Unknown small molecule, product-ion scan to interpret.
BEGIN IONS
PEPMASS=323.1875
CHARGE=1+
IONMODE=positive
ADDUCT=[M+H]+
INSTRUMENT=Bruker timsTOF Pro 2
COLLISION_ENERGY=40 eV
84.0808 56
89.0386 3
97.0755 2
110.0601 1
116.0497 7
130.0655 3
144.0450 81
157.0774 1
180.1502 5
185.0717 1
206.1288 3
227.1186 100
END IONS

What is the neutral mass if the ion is [M+H]+? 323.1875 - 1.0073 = 322.1802 Da.
Formula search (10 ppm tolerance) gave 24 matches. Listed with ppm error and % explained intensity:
C16H23FN4O2 -0.9 ppm, 60%
C11H24ClFN8 +1.8 ppm, 92%
C19H22N4O +2.7 ppm, 98%
C9H20F2N10O +3.9 ppm, 63%
Fragments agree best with C19H22N4O, which has 11 rings plus double bonds and a +2.7 ppm error.
Product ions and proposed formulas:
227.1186 C14H15N2O+, loss of C5H8N2
180.1502 C10H18N3+, loss of C9H5NO
144.0450 C9H6NO+, loss of C10H17N3
116.0497 C8H6N+, loss of C11H17N3O
84.0808 C5H10N+, loss of C14H13N3O
Final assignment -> 2-{2-[(3,5-dimethyl-1H-pyrazol-1-yl)methyl]pyrrolidine-1-carbonyl}-1H-indole, C19H22N4O, Cc1cc(C)n(CC2CCCN2C(=O)c2cc3ccccc3[nH]2)n1
